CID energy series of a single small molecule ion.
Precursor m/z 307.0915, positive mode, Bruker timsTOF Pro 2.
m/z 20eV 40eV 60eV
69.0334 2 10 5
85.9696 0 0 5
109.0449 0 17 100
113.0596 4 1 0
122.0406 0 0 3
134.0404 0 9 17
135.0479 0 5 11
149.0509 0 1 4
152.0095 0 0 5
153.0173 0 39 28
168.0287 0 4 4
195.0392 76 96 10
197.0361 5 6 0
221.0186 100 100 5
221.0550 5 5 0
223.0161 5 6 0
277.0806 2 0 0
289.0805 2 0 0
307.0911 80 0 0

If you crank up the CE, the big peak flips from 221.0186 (C10H6FN2OS+) to 109.0449 (C7H6F+).
1. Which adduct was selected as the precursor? [M+H]+
2. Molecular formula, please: C15H15FN2O2S
3. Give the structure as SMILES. CC1OCCC1C(=O)Nc1ncc(-c2ccc(F)cc2)s1
